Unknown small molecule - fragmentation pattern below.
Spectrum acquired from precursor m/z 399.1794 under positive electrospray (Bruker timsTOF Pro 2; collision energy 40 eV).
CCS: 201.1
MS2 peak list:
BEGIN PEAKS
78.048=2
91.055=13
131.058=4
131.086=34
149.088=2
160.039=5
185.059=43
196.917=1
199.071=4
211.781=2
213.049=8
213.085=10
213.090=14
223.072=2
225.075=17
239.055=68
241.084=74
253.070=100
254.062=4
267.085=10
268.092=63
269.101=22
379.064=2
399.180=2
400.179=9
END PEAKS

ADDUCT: [M+Na]+
FORMULA: C22H24N4O2
SMILES: Cn1cc(-c2nc(C(=O)N(C3CC3)C3CCCc4ccccc43)c(C)o2)cn1
